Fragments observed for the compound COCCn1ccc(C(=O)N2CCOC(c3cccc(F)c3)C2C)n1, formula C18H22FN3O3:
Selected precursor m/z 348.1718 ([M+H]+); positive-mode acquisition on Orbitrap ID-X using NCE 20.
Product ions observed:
Product m/z,Height,assignment
86.0598,0.05,C4H8NO+
145.1011,0.07,C11H13+
153.0657,0.11,C7H9N2O2+
171.0762,0.71,
178.1024,0.40,C11H13FN+
187.0501,1.00,C10H7N2O2+
196.1078,0.41,C9H14N3O2+
197.0917,0.21,C9H13N2O3+
289.1008,0.05,
348.1704,0.64,C18H23FN3O3+
